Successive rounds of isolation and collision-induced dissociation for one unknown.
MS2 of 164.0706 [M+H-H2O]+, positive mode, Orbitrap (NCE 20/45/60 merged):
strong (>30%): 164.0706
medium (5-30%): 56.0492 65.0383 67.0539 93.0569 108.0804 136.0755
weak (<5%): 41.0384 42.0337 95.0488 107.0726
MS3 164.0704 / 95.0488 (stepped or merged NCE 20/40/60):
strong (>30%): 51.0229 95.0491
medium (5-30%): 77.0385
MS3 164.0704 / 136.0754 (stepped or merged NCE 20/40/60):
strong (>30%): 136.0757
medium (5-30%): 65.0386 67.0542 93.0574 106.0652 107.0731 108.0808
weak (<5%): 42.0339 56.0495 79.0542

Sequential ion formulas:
C9H10NO2+, minus CO gives C8H10NO+
Candidate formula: C9H11NO3. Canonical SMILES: O=C(O)c1noc2c1CC(C)CC2.
